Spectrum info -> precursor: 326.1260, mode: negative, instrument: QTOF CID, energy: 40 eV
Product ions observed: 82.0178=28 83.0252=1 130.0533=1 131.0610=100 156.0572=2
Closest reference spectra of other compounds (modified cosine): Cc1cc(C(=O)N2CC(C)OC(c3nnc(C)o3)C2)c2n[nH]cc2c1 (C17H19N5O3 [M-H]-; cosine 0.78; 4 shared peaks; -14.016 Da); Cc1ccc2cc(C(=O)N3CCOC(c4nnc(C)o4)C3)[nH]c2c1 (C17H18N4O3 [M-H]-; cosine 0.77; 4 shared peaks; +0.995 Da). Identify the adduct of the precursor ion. [M-H]-. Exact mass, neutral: 327.1331. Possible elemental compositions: C16H17N5O3 (+0.4 ppm), C12H22FNO8 (+1.0 ppm), C9H22N5O6P (+7.7 ppm), C16H22FNO3S (+8.7 ppm); 40 CHNOPSFCl formulas within 10 ppm. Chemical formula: C16H17N5O3. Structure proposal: Cc1ccn2ncc(C(=O)NC3COCC3Oc3cn[nH]c3)c2c1.
